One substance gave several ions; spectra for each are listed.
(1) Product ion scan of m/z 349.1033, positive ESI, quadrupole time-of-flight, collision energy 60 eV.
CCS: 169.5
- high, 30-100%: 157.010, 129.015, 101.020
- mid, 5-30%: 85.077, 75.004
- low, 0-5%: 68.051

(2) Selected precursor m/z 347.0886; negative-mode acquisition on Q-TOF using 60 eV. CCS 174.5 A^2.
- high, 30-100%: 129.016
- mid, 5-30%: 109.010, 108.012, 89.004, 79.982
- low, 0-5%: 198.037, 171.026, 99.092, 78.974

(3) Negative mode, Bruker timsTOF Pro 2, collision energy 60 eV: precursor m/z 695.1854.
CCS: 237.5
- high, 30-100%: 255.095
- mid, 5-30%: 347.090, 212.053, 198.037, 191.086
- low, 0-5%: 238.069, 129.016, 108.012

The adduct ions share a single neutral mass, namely 348.0960 from 349.1033 as [M+H]+; 348.0959 from 347.0886 as [M-H]-; 348.0963 from 695.1854 as [2M-H]-.
{"formula": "C14H18F2N2O4S", "fragments": "from the [M+H]+ precursor, 157.010 C7H3F2O2+, 129.015 C6H3F2O+, 101.020 C5H3F2+, 68.051 C4H6N+", "name": "2-[(2R)-4-(ethanesulfonyl)-2-methylpiperazine-1-carbonyl]-4,6-difluorophenol", "smiles": "CCS(=O)(=O)N1CCN(C(=O)c2cc(F)cc(F)c2O)C(C)C1"}
